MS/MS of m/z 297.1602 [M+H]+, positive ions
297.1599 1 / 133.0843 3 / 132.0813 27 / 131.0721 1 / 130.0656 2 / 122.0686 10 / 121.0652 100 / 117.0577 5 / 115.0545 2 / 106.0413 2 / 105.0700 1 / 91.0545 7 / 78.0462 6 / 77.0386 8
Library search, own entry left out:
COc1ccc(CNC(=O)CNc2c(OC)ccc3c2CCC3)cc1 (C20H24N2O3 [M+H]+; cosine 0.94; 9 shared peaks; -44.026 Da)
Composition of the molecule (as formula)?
C18H20N2O2
Looking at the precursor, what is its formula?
C18H21N2O2+
Which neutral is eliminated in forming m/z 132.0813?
C9H11NO2
Which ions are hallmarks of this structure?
121.0652 = methoxybenzyl; 91.0545 = benzyl/tropylium; 77.0386 = phenyl
What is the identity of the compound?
2-(2,3-dihydro-1H-indol-1-yl)-N-[(4-methoxyphenyl)methyl]acetamide
Identify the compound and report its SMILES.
COc1ccc(CNC(=O)CN2CCc3ccccc32)cc1
Instrument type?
Bruker timsTOF Pro 2
Collision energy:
stepped 20/40/60 eV
Collision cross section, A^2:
176.4
